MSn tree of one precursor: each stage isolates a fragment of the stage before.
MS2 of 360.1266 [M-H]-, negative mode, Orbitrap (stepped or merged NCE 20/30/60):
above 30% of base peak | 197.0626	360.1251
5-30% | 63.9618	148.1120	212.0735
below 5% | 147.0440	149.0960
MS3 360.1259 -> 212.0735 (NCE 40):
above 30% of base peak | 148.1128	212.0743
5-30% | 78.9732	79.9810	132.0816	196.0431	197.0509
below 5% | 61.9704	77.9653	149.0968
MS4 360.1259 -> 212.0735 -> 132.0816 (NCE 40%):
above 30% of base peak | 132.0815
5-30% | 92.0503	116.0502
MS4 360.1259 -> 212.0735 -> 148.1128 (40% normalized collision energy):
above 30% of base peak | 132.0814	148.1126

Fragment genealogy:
C19H22NO4S- -(C9H8O2)-> C10H14NO2S- -(CH4O2S)-> C9H10N-
formula: C19H23NO4S
smiles: CC(C)(C)c1ccc(S(=O)(=O)NC(Cc2ccccc2)C(=O)O)cc1
